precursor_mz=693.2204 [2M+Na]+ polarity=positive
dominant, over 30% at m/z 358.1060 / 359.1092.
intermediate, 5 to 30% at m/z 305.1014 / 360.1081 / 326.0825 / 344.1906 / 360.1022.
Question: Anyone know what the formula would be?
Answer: C15H18ClN5O2
Question: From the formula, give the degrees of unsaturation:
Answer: 9
Question: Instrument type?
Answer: Bruker timsTOF Pro 2
Question: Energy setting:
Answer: 60 eV
Question: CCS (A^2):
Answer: 248.6
